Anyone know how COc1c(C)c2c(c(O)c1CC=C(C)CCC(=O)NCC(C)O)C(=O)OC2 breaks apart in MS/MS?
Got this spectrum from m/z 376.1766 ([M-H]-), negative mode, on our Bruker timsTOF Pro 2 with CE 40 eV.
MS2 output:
strong (>30%): 245.082 [C14H13O4-] 191.035 [C10H7O4-]
medium (5-30%): 376.175 [C20H26NO6-] 203.035 201.092 [C13H13O2-]
weak (<5%): 205.051 [C11H9O4-] 161.061 [C10H9O2-] 259.097 [C15H15O4-] 216.116 [C14H16O2-] 231.066 [C13H11O4-] 301.107 [C17H17O5-] 217.086 [C13H13O3-]
